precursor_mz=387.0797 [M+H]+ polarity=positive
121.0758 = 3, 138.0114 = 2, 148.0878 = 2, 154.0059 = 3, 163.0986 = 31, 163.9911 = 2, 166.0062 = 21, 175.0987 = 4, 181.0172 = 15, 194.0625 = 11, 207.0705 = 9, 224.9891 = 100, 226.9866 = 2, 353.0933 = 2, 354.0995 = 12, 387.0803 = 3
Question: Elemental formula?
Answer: C17H15ClN6OS
Question: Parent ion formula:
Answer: C17H16ClN6OS+
Question: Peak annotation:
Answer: 224.9891 C9H6ClN2OS+; 207.0705 C9H11N4S+; 163.0986 C8H11N4+
Question: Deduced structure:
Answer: Cc1nc2nc(SCc3nc4ccc(Cl)cc4c(=O)[nH]3)nn2c(C)c1C
Question: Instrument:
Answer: Bruker timsTOF Pro 2
Question: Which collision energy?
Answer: 40 eV
Question: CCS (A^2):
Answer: 189.5
